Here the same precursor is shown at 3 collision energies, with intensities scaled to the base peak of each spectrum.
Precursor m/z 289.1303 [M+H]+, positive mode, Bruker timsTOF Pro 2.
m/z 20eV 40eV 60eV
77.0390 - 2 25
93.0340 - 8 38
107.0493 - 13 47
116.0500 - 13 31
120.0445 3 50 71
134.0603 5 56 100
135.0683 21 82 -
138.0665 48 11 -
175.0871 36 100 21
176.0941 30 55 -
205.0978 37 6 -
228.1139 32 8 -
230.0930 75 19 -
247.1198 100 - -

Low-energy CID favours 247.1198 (C12H15N4O2+), whereas high-energy CID favours 134.0603 (C8H8NO+).
fragments: 247.1198 C12H15N4O2+; 205.0978 C11H13N2O2+; 176.0941 C10H12N2O+; 175.0871 C10H11N2O+; 138.0665 C6H8N3O+; 135.0683 C6H7N4+; 134.0603 C8H8NO+; 120.0445 C7H6NO+
formula: C14H16N4O3
smiles: Cc1nc(C(=O)N2CCN(c3ccc(O)cc3)CC2)no1
